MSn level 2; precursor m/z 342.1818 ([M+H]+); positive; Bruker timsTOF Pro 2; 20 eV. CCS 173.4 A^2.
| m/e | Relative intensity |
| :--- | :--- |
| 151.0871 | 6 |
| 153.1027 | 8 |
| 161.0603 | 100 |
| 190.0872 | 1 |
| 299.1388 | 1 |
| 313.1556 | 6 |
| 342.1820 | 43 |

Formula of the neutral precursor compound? C19H23N3O3. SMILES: COc1ccc2oc(CNCC3CCOC3c3ccnn3C)cc2c1.
